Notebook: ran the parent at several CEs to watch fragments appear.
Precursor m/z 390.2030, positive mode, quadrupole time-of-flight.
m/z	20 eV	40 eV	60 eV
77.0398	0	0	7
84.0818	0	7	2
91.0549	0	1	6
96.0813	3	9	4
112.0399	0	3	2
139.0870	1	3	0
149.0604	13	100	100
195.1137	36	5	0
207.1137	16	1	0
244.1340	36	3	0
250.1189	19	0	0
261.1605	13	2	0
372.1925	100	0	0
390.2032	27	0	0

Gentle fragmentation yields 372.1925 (C20H26N3O4+) as the main ion, while stronger fragmentation makes 149.0604 (C9H9O2+) the main ion.
{"adduct": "[M+H]+", "formula": "C20H27N3O5", "smiles": "O=C1NCCC1C(=O)NCC1(O)CCN(C(=O)c2occ3c2CCCC3)CC1"}
